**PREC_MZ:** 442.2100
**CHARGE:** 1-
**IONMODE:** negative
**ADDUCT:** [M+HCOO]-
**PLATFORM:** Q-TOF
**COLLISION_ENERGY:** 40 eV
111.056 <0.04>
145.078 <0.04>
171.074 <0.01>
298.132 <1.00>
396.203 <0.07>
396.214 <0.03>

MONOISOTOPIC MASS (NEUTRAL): 397.2114. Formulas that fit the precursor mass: C21H27N5O3 (+1.0 ppm), C18H34ClF2N3S (-3.0 ppm), C17H31N7S2 (+9.0 ppm); 54 CHNOPSFCl formulas within 10 ppm. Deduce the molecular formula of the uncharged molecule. C21H27N5O3. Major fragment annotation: 396.203 C21H26N5O3-, 298.132 C15H16N5O2-, 145.078 C9H9N2-, 111.056 C5H7N2O-. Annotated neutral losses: CH2O2 (formic acid from the adduct) to 396.203. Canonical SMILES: Cc1nn(C)c(OCC2CCCCO2)c1C(=O)NCc1ccc2cnn(C)c2c1.
